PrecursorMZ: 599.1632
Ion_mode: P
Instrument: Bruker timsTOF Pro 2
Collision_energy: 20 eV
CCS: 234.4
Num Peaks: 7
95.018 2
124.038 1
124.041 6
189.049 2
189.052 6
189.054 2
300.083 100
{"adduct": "[2M+H]+", "neutral_mass": "299.0769", "precursor_ion": "C28H25F6N2O6+", "formula": "C14H12F3NO3", "rdbe": "8", "groups": "amide, benzene ring, furan, trifluoromethyl", "smiles": "O=C(NCc1ccc(OCC(F)(F)F)cc1)c1ccco1"}
